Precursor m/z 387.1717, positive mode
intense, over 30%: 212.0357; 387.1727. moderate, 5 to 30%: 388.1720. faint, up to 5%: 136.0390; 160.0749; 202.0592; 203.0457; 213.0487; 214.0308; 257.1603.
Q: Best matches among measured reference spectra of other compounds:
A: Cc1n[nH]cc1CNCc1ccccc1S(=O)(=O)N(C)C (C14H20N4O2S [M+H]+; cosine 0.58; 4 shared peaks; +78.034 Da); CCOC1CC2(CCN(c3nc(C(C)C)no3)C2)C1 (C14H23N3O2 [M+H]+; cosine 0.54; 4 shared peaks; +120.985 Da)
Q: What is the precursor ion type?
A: [M+Na]+
Q: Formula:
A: C19H28N2O3S
Q: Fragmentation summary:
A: 212.0357 C7H11NNaO3S+
Q: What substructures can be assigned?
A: sulfone; urea; benzene ring; pyrrolidine
Q: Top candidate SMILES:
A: Cc1ccc(C2CC(C)N(C(=O)NCC3CCCCS3(=O)=O)C2)cc1
Q: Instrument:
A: Bruker timsTOF Pro 2
Q: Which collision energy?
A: 40 eV
Q: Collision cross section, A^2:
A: 200.5
